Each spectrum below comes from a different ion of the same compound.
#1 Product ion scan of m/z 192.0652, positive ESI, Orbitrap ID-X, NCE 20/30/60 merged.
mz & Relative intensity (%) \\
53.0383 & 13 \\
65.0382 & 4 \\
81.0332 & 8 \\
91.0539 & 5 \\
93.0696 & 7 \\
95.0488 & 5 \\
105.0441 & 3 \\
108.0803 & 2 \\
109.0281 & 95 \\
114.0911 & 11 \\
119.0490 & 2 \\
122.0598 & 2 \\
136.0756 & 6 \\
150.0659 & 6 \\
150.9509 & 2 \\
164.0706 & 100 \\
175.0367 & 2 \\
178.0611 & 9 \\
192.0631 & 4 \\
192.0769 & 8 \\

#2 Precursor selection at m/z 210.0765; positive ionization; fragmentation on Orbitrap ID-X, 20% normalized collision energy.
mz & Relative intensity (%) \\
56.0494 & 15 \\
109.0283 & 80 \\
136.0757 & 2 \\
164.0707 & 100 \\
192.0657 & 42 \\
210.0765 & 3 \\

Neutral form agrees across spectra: 209.0685 from 192.0652 as [M+H-H2O]+; 209.0692 from 210.0765 as [M+H]+.
- Determine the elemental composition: C10H11NO4
- Label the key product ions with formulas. from the [M+H]+ precursor, 192.0657 C10H10NO3+, 164.0707 C9H10NO2+, 109.0283 C6H5O2+, 56.0494 C3H6N+
- Report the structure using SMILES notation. Cc1ccoc1C(=O)NC1(C(=O)O)CC1
